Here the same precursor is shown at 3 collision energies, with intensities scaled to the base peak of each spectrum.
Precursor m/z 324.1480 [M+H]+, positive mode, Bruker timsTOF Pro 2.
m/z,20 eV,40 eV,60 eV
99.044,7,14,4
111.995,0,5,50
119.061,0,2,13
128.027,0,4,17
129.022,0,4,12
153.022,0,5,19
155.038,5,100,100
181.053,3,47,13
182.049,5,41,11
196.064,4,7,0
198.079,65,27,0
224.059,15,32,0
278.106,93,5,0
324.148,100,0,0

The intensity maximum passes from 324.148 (C16H23ClN3O2+) at low energy to 155.038 (C7H8ClN2+) at high energy.
Fragments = 278.106 C14H17ClN3O+; 224.059 C10H11ClN3O+; 198.079 C9H13ClN3+; 182.049 C8H9ClN3+; 181.053 C9H10ClN2+; 155.038 C7H8ClN2+; 153.022 C7H6ClN2+; 129.022 C5H6ClN2+
Formula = C16H22ClN3O2
Name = 1-(3-chloropyridin-2-yl)-4-(3-ethoxycyclobutanecarbonyl)piperazine
Smiles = CCOC1CC(C(=O)N2CCN(c3ncccc3Cl)CC2)C1
